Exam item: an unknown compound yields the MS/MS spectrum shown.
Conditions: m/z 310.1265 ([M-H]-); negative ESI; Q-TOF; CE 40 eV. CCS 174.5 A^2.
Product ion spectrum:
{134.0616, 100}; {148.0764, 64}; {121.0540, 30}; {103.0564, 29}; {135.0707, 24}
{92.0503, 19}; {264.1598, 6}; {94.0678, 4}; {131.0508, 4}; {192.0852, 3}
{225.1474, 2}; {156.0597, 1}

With [M-H]- as the ion type, we get M = 310.1265 + 1.0073 = 311.1338.
29 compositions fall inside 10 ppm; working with C16H19F2NO3 (+1.5 ppm; RDBE 7).
Candidate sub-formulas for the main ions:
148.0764 C9H10NO-, loss of C7H8F2O2
134.0616 C8H8NO-, loss of C8H10F2O2
131.0508 C9H7O-, loss of C7H11F2NO2
92.0503 C6H6N-, loss of C10H12F2O3
Spectrum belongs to 4-(2-{[(2,2-difluoro-3,3-dimethylcyclopropyl)methyl]carbamoyl}ethyl)benzoic acid (C16H19F2NO3); structure given as C(Cc1ccc(C(=O)O)cc1)C(=O)NCC1C(C)(C)C1(F)F.
